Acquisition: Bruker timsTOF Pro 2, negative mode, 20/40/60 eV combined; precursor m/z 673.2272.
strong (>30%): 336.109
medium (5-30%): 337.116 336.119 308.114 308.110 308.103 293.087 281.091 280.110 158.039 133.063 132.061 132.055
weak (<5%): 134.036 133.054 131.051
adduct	[2M-H]-
formula	C17H15N5O3
fragments	336.109 C17H14N5O3-
smiles	O=C(CCc1ccc2c(c1)OCO2)Nc1cccc(-n2cnnn2)c1
